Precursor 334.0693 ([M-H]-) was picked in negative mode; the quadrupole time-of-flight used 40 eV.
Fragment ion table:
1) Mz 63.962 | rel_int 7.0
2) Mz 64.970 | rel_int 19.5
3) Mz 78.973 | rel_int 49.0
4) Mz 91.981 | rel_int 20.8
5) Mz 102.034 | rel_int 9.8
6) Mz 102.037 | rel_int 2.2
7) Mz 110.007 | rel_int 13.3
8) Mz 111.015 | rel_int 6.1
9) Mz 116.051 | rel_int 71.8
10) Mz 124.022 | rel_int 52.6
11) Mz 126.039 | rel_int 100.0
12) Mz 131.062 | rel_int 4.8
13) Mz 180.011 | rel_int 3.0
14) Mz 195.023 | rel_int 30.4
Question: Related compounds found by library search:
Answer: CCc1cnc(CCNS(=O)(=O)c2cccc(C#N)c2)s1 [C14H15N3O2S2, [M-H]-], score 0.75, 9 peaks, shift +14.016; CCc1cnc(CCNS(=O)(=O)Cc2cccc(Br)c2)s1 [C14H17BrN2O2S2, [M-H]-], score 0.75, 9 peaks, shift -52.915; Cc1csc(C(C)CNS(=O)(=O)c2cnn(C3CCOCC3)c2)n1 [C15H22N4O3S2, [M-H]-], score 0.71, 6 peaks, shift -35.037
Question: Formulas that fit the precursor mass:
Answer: C14H17Cl2F2N3 (-0.5 ppm), C15H17N3O2S2 (+1.1 ppm), C12H18NO8P (-1.3 ppm), C15H11F6NO (+6.2 ppm); 87 CHNOPSFCl formulas within 10 ppm
Question: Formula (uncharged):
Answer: C15H17N3O2S2
Question: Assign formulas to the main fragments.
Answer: 195.023 C8H7N2O2S-, 126.039 C6H8NS-, 124.022 C6H6NS-, 116.051 C8H6N-, 78.973 HNO2S-
Question: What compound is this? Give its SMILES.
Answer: CCc1cnc(CCNS(=O)(=O)Cc2cccc(C#N)c2)s1
Question: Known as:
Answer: 1-(3-cyanophenyl)-N-[2-(5-ethyl-1,3-thiazol-2-yl)ethyl]methanesulfonamide
